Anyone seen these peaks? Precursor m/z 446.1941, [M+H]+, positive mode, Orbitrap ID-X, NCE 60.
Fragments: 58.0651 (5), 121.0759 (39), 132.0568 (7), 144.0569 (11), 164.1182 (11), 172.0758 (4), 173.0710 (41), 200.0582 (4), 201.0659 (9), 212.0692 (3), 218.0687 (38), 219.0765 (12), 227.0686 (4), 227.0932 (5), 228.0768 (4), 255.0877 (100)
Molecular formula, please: C23H23N7O3
Can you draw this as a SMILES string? COc1ccc(-c2cc3c(=O)n(CC(=O)N4CCN(c5ccccn5)CC4)ncn3n2)cc1
